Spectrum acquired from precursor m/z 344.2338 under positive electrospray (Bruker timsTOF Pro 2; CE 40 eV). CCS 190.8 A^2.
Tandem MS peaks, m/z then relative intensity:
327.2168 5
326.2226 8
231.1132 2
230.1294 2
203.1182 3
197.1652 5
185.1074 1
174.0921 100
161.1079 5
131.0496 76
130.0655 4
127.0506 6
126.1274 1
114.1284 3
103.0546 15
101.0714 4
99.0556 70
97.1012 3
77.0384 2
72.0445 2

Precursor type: [M+H]+. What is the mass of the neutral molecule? 343.2260. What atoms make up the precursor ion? C20H30N3O2+. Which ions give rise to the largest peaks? 326.2226 C20H28N3O+, 174.0921 C11H12NO+, 131.0496 C9H7O+, 103.0546 C8H7+, 99.0556 C4H7N2O+. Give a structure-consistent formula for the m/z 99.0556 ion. C4H7N2O+. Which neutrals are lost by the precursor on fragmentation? H2O (water) to 326.2226. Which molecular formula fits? C20H29N3O2. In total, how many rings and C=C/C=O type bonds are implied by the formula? 8. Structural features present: amide; lactam; tertiary amine; benzene ring. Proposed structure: O=C1CC(c2ccccc2)N(CC(=O)NC2CCCCCC2)CCN1.
